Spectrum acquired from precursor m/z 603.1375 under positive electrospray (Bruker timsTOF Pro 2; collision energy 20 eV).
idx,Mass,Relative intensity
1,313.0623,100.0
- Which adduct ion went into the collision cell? [2M+Na]+
- Identify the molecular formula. C14H14N2O3S
